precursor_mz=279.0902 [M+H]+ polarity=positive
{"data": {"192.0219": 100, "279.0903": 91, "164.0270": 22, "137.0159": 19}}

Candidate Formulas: C14H15ClN2O2 (+2.6 ppm), C9H12F6N2O (-8.8 ppm), C17H11FN2O (-9.4 ppm); 39 CHNOPSFCl formulas within 10 ppm
Formula: C14H15ClN2O2
Precursor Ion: C14H16ClN2O2+
Fragments: 192.0219 C10H7ClNO+, 164.0270 C9H7ClN+
Smiles: Clc1cccc(-c2nc(CN3CCOCC3)co2)c1
Instrument: Bruker timsTOF Pro 2
Collision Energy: 20 eV
Ccs: 166.1
